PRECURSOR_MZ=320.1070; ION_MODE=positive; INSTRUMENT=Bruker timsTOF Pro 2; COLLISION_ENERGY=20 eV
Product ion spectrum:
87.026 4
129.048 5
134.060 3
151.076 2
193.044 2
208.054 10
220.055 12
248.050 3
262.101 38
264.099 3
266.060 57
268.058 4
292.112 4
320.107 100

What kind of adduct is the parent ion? [M+H]+
Candidate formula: C15H17N3O3S
Structural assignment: COc1ccc(-c2nsc(NC(=O)COCC3CC3)n2)cc1
